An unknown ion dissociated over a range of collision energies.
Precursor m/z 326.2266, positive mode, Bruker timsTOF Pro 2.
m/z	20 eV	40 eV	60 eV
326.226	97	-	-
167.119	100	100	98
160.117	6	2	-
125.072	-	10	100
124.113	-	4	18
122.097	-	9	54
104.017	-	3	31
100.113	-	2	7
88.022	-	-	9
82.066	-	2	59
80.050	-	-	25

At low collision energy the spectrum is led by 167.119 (C9H15N2O+); at high energy, 125.072 (C6H9N2O+) takes over.
Question: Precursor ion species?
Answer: [M+H]+
Question: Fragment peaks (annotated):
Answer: 167.119 C9H15N2O+; 125.072 C6H9N2O+; 124.113 C8H14N+; 122.097 C8H12N+; 104.017 C3H6NOS+; 82.066 C5H8N+; 80.050 C5H6N+
Question: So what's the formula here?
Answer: C17H31N3OS
Question: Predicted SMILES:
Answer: CCC1(CC)CN(C(=O)NCC2CCN(C3CC3)C2)CCS1
